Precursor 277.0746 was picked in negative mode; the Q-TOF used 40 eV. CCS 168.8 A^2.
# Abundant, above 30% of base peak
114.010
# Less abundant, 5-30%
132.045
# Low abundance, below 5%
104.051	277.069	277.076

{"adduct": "[M-H]-", "formula": "C14H15ClN2O2", "precursor_ion": "C14H14ClN2O2-", "smiles": "Cn1cc(Cl)cc1C(=O)Nc1ccc(CCO)cc1"}
